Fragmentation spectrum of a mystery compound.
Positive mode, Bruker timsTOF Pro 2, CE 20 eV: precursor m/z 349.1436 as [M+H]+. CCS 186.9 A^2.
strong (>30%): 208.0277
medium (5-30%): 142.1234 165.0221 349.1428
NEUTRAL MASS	348.1353
PRECURSOR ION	C17H22ClN4O2+
FRAGMENTS	208.0277 C9H7ClN3O+, 165.0221 C8H6ClN2+, 142.1234 C8H16NO+
FORMULA	C17H21ClN4O2
GROUPS	urea, pyridine, morpholine, imidazole, aryl chloride
SMILES	O=C(NCc1cn2cc(Cl)ccc2n1)N1CCOC2(CCCC2)C1
